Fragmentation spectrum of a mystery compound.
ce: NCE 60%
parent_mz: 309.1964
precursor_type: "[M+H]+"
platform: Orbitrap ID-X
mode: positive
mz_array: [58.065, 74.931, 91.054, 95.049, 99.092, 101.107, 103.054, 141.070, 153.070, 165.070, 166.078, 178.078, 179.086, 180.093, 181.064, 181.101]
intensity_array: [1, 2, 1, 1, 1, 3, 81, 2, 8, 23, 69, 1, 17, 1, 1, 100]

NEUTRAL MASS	308.1889
PRECURSOR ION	C20H25N2O+
FRAGMENTS	181.101 C14H13+; 179.086 C14H11+; 166.078 C13H10+; 165.070 C13H9+; 103.054 C8H7+; 101.107 C5H13N2+
FORMULA	C20H24N2O
RDBE	10
GROUPS	amide; tertiary amine; benzene ring; piperazine
SMILES	CN1CCN(C(=O)C(C)(c2ccccc2)c2ccccc2)CC1
